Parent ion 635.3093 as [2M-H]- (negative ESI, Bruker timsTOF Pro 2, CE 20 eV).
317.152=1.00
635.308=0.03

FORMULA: C17H22N2O4
RDBE: 8
